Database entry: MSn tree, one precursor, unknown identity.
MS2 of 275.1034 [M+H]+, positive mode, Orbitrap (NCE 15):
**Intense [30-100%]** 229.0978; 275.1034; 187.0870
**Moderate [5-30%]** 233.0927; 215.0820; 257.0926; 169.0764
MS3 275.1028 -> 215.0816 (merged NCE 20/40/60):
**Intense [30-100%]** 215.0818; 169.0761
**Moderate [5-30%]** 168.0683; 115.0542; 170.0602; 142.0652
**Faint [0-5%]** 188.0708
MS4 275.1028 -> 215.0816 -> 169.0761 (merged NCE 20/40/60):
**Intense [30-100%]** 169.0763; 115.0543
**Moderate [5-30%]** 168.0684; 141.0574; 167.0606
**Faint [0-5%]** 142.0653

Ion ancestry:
C14H15N2O4+ -(C2H4O2)-> C12H11N2O2+ -(CH2O2)-> C11H9N2+
Suggest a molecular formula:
C14H14N2O4
Resolved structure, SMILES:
CC(=O)NC(Cc1c[nH]c2ccccc(=O)c12)C(=O)O
